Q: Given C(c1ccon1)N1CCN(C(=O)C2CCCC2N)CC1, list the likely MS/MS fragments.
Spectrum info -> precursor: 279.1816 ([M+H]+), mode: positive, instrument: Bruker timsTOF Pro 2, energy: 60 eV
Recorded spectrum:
67.0544, 22 = C5H7+
70.0656, 36 = C4H8N+
83.0614, 5 = C4H7N2+
84.0685, 13 = C4H8N2+
84.0808, 17 = C5H10N+
94.0649, 4 = C6H8N+
95.0492, 5 = C6H7O+
99.0920, 100 = C5H11N2+
CCS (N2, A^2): 160.3
